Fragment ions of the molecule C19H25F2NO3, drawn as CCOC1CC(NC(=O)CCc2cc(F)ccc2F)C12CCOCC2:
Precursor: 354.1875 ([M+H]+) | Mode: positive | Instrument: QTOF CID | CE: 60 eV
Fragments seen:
(67.056,13) [C5H7+]
(75.024,13)
(77.040,73)
(79.055,48)
(81.071,14) [C6H9+]
(82.066,11) [C5H8N+]
(91.055,45)
(93.070,44) [C7H9+]
(94.066,24)
(95.086,35) [C7H11+]
(96.082,27) [C6H10N+]
(101.039,94)
(105.071,41)
(107.074,18)
(109.089,11) [C7H11N+]
(121.046,100)
(122.097,40)
(123.081,23)
(127.036,48) [C7H5F2+]
(141.052,73) [C8H7F2+]
